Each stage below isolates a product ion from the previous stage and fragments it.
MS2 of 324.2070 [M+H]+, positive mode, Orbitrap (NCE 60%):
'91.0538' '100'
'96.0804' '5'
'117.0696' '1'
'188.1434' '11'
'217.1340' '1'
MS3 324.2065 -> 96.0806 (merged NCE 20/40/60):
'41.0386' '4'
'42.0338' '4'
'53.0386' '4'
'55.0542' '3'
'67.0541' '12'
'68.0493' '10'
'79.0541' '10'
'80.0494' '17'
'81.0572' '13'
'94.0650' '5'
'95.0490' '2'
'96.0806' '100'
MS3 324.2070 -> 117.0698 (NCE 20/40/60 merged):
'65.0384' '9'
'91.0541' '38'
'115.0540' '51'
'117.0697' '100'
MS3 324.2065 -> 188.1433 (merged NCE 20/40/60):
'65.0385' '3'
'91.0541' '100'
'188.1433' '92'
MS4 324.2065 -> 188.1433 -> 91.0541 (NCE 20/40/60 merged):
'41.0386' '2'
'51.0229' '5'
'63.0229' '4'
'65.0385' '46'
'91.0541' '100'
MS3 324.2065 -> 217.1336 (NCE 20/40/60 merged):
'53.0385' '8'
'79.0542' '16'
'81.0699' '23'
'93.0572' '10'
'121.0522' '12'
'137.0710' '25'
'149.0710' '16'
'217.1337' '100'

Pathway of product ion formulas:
C20H26N3O+ -(C14H16N2O)-> C6H10N+
C20H26N3O+ -(C11H17N3O)-> C9H9+
C20H26N3O+ -(C7H8N2O)-> C13H18N+ -(C6H11N)-> C7H7+
C20H26N3O+ -(C7H9N)-> C13H17N2O+
Formula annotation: C20H25N3O
Enter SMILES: O=c1ccc(C2CC2)nn1CC1CCN(Cc2ccccc2)CC1
